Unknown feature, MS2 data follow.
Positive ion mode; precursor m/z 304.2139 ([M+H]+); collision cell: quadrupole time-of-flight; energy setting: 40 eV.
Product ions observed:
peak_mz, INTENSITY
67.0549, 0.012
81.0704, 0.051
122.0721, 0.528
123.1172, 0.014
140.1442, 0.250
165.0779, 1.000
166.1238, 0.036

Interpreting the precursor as [M+H]+ gives M = 304.2139 - 1.0073, i.e. 303.2066 Da.
The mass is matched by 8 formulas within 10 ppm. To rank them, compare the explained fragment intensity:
C13H26FN5O2 -1.4 ppm, 100%
C16H25N5O +2.4 ppm, 100%
C14H30N3O2P -3.1 ppm, 100%
C15H30ClN3O -3.7 ppm, 70%
C16H33NS2 +3.9 ppm, 70%
Result: C16H25N5O (+2.4 ppm, RDBE 7). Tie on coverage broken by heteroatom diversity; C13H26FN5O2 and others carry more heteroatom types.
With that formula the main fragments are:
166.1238 C10H16NO+, loss of C6H10N4
165.0779 C7H9N4O+, loss of C9H17N
140.1442 C9H18N+, loss of C7H8N4O
122.0721 C6H8N3+, loss of C10H18N2O
81.0704 C6H9+, loss of C10H17N5O
Fragmentation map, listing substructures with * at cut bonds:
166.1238 *C(=O)N1CCC2CCCCC2C1
165.0779 *C(=O)NCc1nnc2n1CCC2
140.1442 *N1CCC2CCCCC2C1
122.0721 *Cc1nnc2n1CCC2
Everything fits N-({5H,6H,7H-pyrrolo[2,1-c][1,2,4]triazol-3-yl}methyl)-decahydroisoquinoline-2-carboxamide, C16H25N5O, SMILES O=C(NCc1nnc2n1CCC2)N1CCC2CCCCC2C1.
